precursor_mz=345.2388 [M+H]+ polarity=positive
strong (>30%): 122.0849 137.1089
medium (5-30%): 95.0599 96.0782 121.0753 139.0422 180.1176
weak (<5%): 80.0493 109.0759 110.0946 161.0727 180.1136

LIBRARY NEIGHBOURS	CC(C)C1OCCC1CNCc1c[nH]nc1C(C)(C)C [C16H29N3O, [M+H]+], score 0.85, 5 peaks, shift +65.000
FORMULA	C18H28N6O
RDBE	8
SMILES	CN1C(=O)CC(CNCc2c[nH]nc2C(C)(C)C)C1c1cnn(C)c1
INSTRUMENT	Bruker timsTOF Pro 2
COLLISION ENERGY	stepped 20/40/60 eV
CCS	190.5
